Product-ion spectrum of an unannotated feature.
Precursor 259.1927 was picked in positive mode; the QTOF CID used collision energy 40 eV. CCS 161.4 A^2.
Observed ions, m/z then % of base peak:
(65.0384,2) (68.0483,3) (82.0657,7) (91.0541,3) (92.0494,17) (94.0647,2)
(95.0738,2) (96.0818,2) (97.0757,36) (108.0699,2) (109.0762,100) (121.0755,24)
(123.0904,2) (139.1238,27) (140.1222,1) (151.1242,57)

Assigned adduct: [M+H]+. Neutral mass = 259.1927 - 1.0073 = 258.1854 Da.
We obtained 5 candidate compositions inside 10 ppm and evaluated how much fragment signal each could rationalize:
C12H23FN4O -0.6 ppm, 83%
C14H27ClN2 -3.3 ppm, 27%
C15H22N4 +3.8 ppm, 98%
C14H26O4 +9.0 ppm, 0%
C12H26N4S -9.3 ppm, 83%
Best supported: C15H22N4, mass error +3.8 ppm, RDBE 7.
Annotated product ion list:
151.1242 C9H15N2+, loss of C6H8N2
139.1238 C8H15N2+, loss of C7H8N2
121.0755 C7H9N2+, loss of C8H14N2
109.0762 C6H9N2+, loss of C9H14N2
97.0757 C5H9N2+, loss of C10H14N2
92.0494 C6H6N+, loss of C9H17N3
Substructures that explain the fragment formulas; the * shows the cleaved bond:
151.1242 *Cc1c(C)nn(CCC)c1C
139.1238 *c1c(C)nn(CCC)c1C
121.0755 *CNc1ncccc1C
109.0762 *Nc1ncccc1C
Hence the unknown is CCCn1nc(C)c(CNc2ncccc2C)c1C, corresponding to C15H22N4.
